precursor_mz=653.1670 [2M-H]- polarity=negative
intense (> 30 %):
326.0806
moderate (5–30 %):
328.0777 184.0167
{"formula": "C15H18ClNO5", "smiles": "COc1ccc(C(=O)NC2(CC(=O)O)CCOCC2)c(Cl)c1", "name": "2-[4-(2-chloro-4-methoxybenzamido)oxan-4-yl]acetic acid", "instrument": "Bruker timsTOF Pro 2", "collision_energy": "stepped 20/40/60 eV", "ccs": "235.7"}
